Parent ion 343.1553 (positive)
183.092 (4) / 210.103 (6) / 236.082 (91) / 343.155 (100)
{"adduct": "[M+H]+", "candidate_formulas": "C21H18N4O (-0.1 ppm), C11H16F2N10O (+1.1 ppm), C15H25F3O3S (+1.1 ppm), C14H15FN10 (+4.4 ppm); 29 CHNOPSFCl formulas within 5 ppm", "formula": "C21H18N4O", "name": "1-BENZYL-3-{2-PHENYLIMIDAZO[1,2-A]PYRIDIN-3-YL}UREA", "smiles": "c1cccc(-c2nc3ccccn3c2NC(=O)NCc2ccccc2)c1", "instrument": "Orbitrap ID-X", "collision_energy": "NCE 20"}
